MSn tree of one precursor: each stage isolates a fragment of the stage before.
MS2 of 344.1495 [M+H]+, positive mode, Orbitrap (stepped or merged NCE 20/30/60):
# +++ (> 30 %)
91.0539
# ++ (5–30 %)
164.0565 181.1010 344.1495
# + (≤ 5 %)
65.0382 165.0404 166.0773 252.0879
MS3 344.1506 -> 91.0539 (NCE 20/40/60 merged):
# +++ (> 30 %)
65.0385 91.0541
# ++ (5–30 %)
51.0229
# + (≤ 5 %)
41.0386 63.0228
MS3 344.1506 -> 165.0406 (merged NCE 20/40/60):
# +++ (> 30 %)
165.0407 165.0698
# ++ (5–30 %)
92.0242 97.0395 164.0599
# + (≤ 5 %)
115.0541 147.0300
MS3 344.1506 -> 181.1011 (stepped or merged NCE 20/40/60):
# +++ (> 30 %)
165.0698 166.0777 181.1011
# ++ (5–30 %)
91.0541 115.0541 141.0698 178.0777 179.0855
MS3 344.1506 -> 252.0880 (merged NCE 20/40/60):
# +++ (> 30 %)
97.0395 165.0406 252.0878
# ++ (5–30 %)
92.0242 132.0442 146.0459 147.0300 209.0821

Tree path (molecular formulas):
C20H18N5O+ -(C13H11N5O)-> C7H7+
C20H18N5O+ -(C6H5N5O)-> C14H13+
C20H18N5O+ -(C7H8)-> C13H10N5O+
Formula	C20H17N5O
Smiles	O=C(c1nc2ncccn2n1)N(Cc1ccccc1)Cc1ccccc1
